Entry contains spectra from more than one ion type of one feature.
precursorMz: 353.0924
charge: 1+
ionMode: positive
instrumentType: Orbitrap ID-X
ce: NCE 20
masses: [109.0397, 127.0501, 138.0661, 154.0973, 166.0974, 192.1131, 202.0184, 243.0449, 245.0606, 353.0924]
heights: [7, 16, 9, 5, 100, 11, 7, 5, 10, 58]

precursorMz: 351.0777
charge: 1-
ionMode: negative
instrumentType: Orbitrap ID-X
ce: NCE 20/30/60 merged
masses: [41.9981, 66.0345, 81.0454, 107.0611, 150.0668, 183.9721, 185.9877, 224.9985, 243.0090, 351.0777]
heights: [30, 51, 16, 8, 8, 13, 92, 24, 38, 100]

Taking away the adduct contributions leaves 352.0851 from 353.0924 as [M+H]+, 352.0850 from 351.0777 as [M-H]-.
Based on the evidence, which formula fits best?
C16H18Cl2N4O
Fragment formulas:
from the [M+H]+ precursor, 245.0606 C11H15Cl2N2+; 202.0184 C9H10Cl2N+; 192.1131 C10H14N3O+; 166.0974 C8H12N3O+; 138.0661 C6H8N3O+
Candidate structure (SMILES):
Cc1cc(C(=O)N2CCCN(c3ccc(Cl)c(Cl)c3)CC2)n[nH]1
